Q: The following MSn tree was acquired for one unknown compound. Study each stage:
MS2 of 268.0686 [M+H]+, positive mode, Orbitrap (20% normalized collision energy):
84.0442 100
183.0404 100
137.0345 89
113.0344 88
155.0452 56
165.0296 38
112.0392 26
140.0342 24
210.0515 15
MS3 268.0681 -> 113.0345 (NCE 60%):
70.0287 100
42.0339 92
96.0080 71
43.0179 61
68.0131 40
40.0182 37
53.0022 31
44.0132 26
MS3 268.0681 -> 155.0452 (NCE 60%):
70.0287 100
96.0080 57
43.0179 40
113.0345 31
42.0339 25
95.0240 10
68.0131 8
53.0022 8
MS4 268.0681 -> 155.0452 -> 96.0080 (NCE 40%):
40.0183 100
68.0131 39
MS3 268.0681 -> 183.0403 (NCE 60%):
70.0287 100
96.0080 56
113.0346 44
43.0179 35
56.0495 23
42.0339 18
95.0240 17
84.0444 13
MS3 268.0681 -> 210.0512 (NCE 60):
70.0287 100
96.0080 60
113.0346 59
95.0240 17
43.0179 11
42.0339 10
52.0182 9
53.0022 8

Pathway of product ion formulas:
C9H10N5O5+ -(C5H5N3O3)-> C4H5N2O2+
C9H10N5O5+ -(C3H3N3O2)-> C6H7N2O3+ -(C2H5NO)-> C4H2NO2+
C9H10N5O5+ -(C2H3N3O)-> C7H7N2O4+
C9H10N5O5+ -(CH2N2O)-> C8H8N3O4+
{"formula": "C9H9N5O5", "smiles": "[N-]=[N+]=NC1(CO)OC2C(Oc3nc(=O)ccn32)C1O"}
